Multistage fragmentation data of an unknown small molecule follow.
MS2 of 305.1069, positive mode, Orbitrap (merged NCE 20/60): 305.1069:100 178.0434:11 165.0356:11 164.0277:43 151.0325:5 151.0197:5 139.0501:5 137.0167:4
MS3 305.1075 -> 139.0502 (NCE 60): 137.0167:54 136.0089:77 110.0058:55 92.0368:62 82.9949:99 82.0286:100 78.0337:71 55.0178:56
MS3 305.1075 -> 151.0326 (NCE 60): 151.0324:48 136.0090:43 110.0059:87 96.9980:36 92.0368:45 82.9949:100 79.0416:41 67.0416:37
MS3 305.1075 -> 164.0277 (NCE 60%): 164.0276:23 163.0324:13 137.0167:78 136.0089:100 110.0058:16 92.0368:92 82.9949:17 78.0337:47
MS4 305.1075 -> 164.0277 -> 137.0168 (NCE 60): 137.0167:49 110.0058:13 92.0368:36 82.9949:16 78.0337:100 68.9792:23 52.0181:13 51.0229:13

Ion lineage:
C14H17N4O2S+ -(C8H10N2S)-> C6H7N2O2+
C14H17N4O2S+ -(C7H11NO2)-> C7H6N3S+ -(CHN)-> C6H5N2S+
How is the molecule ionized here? [M+H]+. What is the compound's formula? C14H16N4O2S. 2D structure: O=C(NC1CC1)C1CN(c2nc3cnccc3s2)CCO1.
